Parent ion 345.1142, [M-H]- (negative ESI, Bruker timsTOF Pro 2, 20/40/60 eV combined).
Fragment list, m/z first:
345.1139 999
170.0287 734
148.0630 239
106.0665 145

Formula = C15H18N6O2S
Fragments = 170.0287 C7H8NO2S-, 148.0630 C6H6N5-
Smiles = c1(NCCNS(=O)(=O)c2ccc(C)cc2)ccc2nc(C)nn2n1
